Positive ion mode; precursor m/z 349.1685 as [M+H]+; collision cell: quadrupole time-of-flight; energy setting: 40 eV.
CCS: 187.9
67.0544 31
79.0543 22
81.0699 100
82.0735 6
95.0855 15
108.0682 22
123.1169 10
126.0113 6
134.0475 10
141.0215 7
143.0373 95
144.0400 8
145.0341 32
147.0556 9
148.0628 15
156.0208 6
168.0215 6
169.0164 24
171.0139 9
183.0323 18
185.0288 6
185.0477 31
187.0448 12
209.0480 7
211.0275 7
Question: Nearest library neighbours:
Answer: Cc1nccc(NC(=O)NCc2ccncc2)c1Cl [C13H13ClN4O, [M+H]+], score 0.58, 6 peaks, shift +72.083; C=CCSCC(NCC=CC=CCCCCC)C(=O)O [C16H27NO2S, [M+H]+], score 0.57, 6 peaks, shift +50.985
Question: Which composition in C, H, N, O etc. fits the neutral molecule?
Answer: C19H25ClN2O2
Question: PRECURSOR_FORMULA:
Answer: C19H26ClN2O2+
Question: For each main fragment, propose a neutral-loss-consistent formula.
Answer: 185.0477 C8H10ClN2O+, 183.0323 C8H8ClN2O+, 169.0164 C7H6ClN2O+, 143.0373 C6H8ClN2+, 95.0855 C7H11+, 81.0699 C6H9+, 79.0543 C6H7+, 67.0544 C5H7+
Question: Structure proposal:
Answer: CC(=O)Nc1cc(NC(=O)CC(C2CCC2)C2CCC2)ccc1Cl
Question: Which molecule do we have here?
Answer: N-(4-chloro-3-acetamidophenyl)-3,3-dicyclobutylpropanamide
